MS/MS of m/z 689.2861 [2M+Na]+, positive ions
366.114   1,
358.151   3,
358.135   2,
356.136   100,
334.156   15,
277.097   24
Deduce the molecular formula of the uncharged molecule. C20H19N3O2. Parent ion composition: C40H38N6NaO4+. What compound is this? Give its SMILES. COc1ccc(-c2nn(-c3ccccc3)cc2C(=O)N2CCC2)cc1. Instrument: Bruker timsTOF Pro 2. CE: 60 eV. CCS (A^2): 264.7.
